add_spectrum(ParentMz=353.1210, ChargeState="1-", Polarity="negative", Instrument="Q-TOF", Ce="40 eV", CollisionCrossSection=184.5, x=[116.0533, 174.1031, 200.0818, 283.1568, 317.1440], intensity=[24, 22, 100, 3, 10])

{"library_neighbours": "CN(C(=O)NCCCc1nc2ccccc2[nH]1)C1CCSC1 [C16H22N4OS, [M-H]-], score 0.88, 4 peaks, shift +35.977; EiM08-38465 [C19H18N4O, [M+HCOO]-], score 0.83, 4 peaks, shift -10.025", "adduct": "[M+Cl]-", "neutral_mass": "318.1514", "formula": "C16H22N4OS", "fragments": "317.1440 C16H21N4OS-, 200.0818 C11H10N3O-, 174.1031 C10H12N3-, 116.0533 C5H10NS-", "groups": "urea; thioether; benzene ring; imidazole", "smiles": "O=C(NCCCc1nc2ccccc2[nH]1)N1CCCSCC1", "name": "N-[3-(1H-1,3-benzodiazol-2-yl)propyl]-1,4-thiazepane-4-carboxamide"}
